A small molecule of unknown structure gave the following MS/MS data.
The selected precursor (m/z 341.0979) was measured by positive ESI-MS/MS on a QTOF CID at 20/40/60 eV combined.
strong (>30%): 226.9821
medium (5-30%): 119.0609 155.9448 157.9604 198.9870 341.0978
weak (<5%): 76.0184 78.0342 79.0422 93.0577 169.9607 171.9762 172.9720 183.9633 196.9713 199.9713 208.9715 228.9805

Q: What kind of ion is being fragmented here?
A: [M+H]+
Q: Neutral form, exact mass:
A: 340.0899
Q: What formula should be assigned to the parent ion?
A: C14H22BrN4O+
Q: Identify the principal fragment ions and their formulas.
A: 226.9821 C8H8BrN2O+; 198.9870 C7H8BrN2+; 169.9607 C6H5BrN+; 157.9604 C5H5BrN+; 155.9448 C5H3BrN+; 119.0609 C7H7N2+
Q: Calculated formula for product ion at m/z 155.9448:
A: C5H3BrN+
Q: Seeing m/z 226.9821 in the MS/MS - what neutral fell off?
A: C6H14N2
Q: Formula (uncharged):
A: C14H21BrN4O
Q: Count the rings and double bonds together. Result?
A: 6
Q: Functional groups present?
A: amide, secondary amine, aniline nitrogen, pyridine, piperazine, aryl bromide
Q: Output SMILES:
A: CC1CN(C(=O)c2cc(Br)cnc2N(C)C)CC(C)N1
Q: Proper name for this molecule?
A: 5-bromo-3-(3,5-dimethylpiperazine-1-carbonyl)-N,N-dimethylpyridin-2-amine
